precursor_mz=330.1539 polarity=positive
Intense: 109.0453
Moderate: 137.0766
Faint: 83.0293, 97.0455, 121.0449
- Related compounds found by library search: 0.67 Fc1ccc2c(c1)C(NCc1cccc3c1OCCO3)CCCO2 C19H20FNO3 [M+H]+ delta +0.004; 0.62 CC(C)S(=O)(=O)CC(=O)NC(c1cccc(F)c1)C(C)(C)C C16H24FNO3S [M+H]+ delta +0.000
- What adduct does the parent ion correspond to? [M+H]+
- Which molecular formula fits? C16H24FNO3S
- What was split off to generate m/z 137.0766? C7H15NO3S
- Structure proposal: C(=O)(NCCS(=O)(=O)C(C)(C)C)C(C)(C)c1ccc(F)cc1
- Identify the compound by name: 2-(4-fluorophenyl)-2-methyl-N-[2-(2-methylpropane-2-sulfonyl)ethyl]propanamide
- Instrument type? Bruker timsTOF Pro 2
- Energy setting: 60 eV
- Collision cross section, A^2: 176.1
